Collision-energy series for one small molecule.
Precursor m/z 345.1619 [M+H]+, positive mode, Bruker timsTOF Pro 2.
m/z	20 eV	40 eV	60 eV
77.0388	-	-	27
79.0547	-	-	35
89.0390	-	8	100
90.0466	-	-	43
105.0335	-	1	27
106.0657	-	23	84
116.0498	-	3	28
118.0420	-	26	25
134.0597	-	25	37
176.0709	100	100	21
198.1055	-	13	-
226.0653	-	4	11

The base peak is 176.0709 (C10H10NO2+) when the collision energy is low and 89.0390 (C7H5+) when it is high.
Candidate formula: C19H21FN2O3
Predicted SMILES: CC(=O)NCc1ccc(C(=O)Nc2cc(F)ccc2OC(C)C)cc1
